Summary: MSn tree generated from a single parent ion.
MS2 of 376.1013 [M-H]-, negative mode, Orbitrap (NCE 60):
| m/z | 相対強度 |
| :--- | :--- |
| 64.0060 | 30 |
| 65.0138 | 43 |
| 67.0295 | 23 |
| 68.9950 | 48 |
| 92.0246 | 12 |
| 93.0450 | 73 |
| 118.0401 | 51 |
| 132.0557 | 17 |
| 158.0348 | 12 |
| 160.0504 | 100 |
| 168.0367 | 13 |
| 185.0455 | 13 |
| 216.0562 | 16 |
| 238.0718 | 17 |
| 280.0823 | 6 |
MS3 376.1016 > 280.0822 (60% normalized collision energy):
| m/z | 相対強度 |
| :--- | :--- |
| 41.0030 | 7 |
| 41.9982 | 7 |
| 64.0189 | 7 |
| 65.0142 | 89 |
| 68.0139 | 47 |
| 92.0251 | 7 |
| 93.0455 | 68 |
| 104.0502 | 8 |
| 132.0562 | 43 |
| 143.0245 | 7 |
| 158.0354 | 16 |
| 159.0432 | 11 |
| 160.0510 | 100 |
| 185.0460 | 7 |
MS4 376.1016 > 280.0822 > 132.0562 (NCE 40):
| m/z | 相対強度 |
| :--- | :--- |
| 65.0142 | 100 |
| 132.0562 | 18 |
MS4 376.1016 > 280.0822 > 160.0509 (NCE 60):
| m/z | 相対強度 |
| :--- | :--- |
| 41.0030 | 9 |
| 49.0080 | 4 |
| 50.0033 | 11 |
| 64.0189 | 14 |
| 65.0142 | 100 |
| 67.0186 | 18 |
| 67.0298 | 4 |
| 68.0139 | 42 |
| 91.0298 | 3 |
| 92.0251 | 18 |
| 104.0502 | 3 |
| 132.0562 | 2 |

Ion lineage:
C17H13F3N5O2- -(C5H4O2)-> C12H9F3N5- -(C5H3F3N2)-> C7H6N3-
C17H13F3N5O2- -(C5H4O2)-> C12H9F3N5- -(C4H2N5)-> C8H7F3-
Q: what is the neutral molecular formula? C17H14F3N5O2
Write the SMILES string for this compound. O=C(Nc1cccnc1)c1cnn2c1NC(c1ccco1)CC2C(F)(F)F
